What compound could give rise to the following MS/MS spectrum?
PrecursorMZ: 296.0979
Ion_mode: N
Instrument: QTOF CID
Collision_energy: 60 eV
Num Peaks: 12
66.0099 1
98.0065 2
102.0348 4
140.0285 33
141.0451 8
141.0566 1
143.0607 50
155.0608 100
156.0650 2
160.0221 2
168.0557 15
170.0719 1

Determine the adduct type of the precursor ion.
[M-H]-
Based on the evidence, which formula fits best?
C15H15N5S
Proposed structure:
c1ccc(-c2ncc[nH]2)c(CNc2nc(C3CC3)ns2)c1
Name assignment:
3-cyclopropyl-N-{[2-(1H-imidazol-2-yl)phenyl]methyl}-1,2,4-thiadiazol-5-amine
